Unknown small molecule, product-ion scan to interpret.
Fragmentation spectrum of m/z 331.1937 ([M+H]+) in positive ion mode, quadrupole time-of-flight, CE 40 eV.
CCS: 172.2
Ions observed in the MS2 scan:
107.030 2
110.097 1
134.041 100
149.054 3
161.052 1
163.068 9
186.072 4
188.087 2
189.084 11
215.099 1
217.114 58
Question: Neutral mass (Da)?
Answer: 330.1856
Question: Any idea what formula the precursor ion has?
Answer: C18H24FN4O+
Question: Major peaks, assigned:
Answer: 217.114 C13H14FN2+; 189.084 C11H10FN2+; 134.041 C8H5FN+
Question: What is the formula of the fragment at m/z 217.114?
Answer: C13H14FN2+
Question: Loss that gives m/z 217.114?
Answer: C5H10N2O
Question: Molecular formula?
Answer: C18H23FN4O
Question: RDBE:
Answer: 9
Question: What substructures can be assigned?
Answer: amide, tertiary amine, nitrile, benzene ring, piperidine, pyrrolidine, aryl fluoride
Question: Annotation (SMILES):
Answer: N#Cc1cc(F)ccc1CN1CCC(N2CCCC2C(N)=O)CC1
